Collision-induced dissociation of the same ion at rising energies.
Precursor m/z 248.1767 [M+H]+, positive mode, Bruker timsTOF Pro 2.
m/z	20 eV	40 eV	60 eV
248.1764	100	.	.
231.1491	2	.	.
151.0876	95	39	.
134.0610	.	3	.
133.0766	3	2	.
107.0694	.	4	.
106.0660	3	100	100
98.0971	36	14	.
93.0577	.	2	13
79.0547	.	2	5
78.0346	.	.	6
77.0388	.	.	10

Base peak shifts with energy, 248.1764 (C14H22N3O+) first, then 106.0660 (C7H8N+) at the top of the ramp.
Fragments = 151.0876 C8H11N2O+, 106.0660 C7H8N+, 98.0971 C6H12N+, 93.0577 C6H7N+
Formula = C14H21N3O
Smiles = C1CNCCC1(C)NC(=O)CCc1ccncc1
